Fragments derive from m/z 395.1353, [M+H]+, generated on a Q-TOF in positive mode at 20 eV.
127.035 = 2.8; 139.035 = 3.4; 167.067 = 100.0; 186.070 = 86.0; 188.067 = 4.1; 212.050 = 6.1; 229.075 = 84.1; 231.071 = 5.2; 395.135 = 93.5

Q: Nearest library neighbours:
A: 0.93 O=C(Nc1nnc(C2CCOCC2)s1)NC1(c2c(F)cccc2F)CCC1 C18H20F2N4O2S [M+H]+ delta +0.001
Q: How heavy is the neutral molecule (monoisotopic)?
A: 394.1275
Q: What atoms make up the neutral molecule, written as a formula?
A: C18H20F2N4O2S
Q: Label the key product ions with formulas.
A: 229.075 C8H13N4O2S+, 186.070 C7H12N3OS+, 167.067 C10H9F2+
Q: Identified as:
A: 3-[1-(2,4-difluorophenyl)cyclobutyl]-1-[5-(oxan-4-yl)-1,3,4-thiadiazol-2-yl]urea
Q: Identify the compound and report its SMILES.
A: O=C(Nc1nnc(C2CCOCC2)s1)NC1(c2ccc(F)cc2F)CCC1
